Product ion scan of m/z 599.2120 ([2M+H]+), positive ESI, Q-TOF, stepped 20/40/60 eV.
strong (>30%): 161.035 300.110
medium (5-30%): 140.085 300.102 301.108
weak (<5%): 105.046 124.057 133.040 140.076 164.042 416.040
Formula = C14H13N5O3
Fragments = 300.110 C14H14N5O3+
Smiles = O=C1CCC(c2noc(-c3cccc4[nH]c(=O)[nH]c34)n2)CN1
